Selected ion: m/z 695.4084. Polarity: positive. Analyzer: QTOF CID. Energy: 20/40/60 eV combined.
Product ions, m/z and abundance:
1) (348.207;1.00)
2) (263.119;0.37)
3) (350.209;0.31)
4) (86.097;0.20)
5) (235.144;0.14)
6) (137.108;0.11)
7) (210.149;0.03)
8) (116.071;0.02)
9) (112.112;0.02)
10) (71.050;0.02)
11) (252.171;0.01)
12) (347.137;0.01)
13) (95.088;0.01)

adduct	[2M+H]+
formula	C19H26FN3O2
groups	amide, lactam, aniline nitrogen, benzene ring, piperazine, aryl fluoride
smiles	C1C(C(=O)N2CCN(c3ccccc3F)CC2)CC(=O)N1CC(C)C
